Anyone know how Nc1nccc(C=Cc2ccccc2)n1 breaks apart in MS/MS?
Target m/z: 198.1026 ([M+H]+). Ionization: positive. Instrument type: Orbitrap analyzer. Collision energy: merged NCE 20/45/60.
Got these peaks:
dominant (over 30%): 198.103 | intermediate (5 to 30%): 69.044 128.062 129.070 145.065 154.065 155.060 | minor (up to 5%): 43.029 94.040 156.081 164.050 181.076
